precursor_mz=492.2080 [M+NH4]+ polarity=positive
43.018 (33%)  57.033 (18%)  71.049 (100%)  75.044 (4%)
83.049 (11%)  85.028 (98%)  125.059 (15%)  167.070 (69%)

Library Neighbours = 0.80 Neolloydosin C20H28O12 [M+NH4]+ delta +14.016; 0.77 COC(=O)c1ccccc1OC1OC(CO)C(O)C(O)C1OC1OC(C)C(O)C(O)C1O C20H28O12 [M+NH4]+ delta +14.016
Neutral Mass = 474.1737
Candidate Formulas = C14H29F2N8O4PS (+0.8 ppm), C21H30O12 (+0.9 ppm), C12H30ClF3N8O4S (-2.0 ppm); 151 CHNOPSFCl formulas within 5 ppm
Formula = C21H30O12
Class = Organic oxygen compounds > Organooxygen compounds > Carbohydrates and carbohydrate conjugates
Smiles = COc1cc(C(C)=O)ccc1OC1OC(COC2OC(C)C(O)C(O)C2O)C(O)C(O)C1O
Instrument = Orbitrap ID-X
Collision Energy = 60% (normalized)
